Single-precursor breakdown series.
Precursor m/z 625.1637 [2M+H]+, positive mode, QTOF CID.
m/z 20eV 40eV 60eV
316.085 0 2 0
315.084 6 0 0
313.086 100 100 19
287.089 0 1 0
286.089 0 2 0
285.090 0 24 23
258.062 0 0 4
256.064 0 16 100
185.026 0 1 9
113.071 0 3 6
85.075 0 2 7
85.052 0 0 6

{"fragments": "285.090 C12H17N2O4S+, 256.064 C11H14NO4S+", "formula": "C13H16N2O5S", "smiles": "CS(=O)(=O)c1cccc(OCC(=O)N2CCNC(=O)C2)c1"}
